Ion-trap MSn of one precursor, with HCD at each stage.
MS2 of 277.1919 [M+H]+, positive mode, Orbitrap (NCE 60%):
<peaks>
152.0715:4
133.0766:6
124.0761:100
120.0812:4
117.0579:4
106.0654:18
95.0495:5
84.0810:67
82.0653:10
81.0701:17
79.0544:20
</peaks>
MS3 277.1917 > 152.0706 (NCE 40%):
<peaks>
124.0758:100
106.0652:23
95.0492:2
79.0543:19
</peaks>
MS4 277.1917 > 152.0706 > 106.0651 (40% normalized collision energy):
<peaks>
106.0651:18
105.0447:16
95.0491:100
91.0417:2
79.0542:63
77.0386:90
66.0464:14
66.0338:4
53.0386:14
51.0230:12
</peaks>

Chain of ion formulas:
C16H25N2O2+ -(C8H15N)-> C8H10NO2+ -(CH2O2)-> C7H8N+
Formula:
C16H24N2O2
Enter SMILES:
CCOC1CCCCC1NC(=O)c1ncc(C)cc1C
